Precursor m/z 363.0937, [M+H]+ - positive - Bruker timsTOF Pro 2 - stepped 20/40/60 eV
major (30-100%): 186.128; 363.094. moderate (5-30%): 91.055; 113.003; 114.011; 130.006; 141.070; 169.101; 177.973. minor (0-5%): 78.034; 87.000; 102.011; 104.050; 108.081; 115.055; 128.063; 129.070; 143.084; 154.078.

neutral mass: 362.0856
diagnostic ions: 91.055 = benzyl/tropylium
formula: C18H19ClN2O2S
smiles: O=S(=O)(c1cncc(Cl)c1)N1CC(c2ccccc2)C2(CCC2)C1
